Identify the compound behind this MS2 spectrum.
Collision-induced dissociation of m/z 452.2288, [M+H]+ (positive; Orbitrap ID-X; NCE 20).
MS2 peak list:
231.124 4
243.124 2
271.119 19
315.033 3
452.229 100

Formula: C24H29N5O4. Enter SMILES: COc1ccc(CCNC(=O)Cn2c(-n3nc(C)cc3C)nc3c(c2=O)CCC3)cc1OC.
